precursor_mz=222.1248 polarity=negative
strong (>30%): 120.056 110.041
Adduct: [M-H]-
Formula: C11H17N3O2
Fragments: 120.056 C6H6N3-
Smiles: CC(C)Cn1nnc2c1CC(C(=O)O)CC2
Instrument: Orbitrap ID-X
Collision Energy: NCE 60
